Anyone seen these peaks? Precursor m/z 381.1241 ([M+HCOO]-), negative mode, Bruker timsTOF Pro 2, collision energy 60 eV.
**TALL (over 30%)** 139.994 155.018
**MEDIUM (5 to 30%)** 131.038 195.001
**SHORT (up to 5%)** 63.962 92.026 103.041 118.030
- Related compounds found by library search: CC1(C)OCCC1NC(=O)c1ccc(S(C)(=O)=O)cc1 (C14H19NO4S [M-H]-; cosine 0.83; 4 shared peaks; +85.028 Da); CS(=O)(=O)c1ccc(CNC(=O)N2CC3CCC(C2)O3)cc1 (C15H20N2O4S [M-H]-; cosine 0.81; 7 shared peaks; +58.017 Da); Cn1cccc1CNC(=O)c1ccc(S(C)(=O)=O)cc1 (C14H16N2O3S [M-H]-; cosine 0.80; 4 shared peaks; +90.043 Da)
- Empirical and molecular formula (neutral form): C15H20N4O3S
- Name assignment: 1-[(4-methanesulfonylphenyl)methyl]-3-methyl-3-[(1-methyl-1H-pyrazol-4-yl)methyl]urea
- Can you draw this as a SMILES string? CN(Cc1cnn(C)c1)C(=O)NCc1ccc(S(C)(=O)=O)cc1
